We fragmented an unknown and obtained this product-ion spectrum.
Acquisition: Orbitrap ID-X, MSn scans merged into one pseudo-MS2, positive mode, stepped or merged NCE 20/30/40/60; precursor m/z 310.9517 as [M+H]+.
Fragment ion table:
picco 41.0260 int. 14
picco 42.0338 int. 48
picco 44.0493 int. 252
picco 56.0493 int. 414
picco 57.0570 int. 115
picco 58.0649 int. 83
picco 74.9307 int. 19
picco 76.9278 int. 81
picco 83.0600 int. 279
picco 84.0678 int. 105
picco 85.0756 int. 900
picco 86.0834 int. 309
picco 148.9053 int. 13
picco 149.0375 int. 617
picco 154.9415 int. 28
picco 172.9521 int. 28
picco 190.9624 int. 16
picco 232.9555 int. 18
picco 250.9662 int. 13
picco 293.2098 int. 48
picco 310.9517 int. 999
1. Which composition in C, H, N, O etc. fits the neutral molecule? C8H11BrN2O2S2
2. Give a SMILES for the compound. O=S(=O)(c1ccc(Br)s1)N1CCNCC1
